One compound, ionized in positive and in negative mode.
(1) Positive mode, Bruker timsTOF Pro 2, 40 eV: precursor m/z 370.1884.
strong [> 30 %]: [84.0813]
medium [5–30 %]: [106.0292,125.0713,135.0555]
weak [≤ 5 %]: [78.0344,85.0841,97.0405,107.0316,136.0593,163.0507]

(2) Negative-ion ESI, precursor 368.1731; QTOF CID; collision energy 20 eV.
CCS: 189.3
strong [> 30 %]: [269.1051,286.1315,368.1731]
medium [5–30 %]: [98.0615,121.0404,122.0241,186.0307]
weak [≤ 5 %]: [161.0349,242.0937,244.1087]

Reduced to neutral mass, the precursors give 369.1811 from 370.1884 as [M+H]+; 369.1804 from 368.1731 as [M-H]-.
Which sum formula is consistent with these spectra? C19H23N5O3. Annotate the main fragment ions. from the [M-H]- precursor, 286.1315 C14H16N5O2-; 161.0349 C8H5N2O2-; 122.0241 C6H4NO2-; 121.0404 C6H5N2O-; 98.0615 C5H8NO-. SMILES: O=C(NCC(=O)N1CCCCC1c1nnc(C2CCC2)o1)c1cccnc1. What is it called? N-{2-[2-(5-cyclobutyl-1,3,4-oxadiazol-2-yl)piperidin-1-yl]-2-oxoethyl}pyridine-3-carboxamide.
